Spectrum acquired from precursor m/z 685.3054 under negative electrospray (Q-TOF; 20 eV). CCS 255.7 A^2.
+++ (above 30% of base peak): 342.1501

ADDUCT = [2M-H]-
FORMULA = C15H25N3O4S
